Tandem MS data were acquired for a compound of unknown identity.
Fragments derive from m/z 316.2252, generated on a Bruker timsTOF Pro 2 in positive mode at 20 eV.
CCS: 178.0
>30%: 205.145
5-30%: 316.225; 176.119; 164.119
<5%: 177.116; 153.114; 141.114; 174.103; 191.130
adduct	[M+H]+
neutral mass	315.2171
precursor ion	C16H26N7+
fragments	205.145 C11H17N4+; 176.119 C10H14N3+; 164.119 C9H14N3+
formula	C16H25N7
rdbe	8
groups	tertiary amine, pyrrolidine
smiles	CCn1c(C)nnc1CN1CCCC1c1ccc(N(C)C)nn1
